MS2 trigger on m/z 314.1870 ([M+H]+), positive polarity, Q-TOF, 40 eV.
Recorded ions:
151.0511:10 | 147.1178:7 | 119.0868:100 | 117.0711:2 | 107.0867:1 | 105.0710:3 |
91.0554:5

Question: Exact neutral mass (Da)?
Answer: 313.1790
Question: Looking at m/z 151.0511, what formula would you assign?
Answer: C7H7N2O2+
Question: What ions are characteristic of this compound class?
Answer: 91.0554 = benzyl/tropylium
Question: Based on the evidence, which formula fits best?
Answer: C18H23N3O2
Question: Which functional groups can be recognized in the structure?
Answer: amide; benzene ring
Question: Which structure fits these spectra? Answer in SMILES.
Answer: c1(C)n[nH]c(=O)c(C(=O)NC(C)Cc2ccc(C)cc2C)c1C
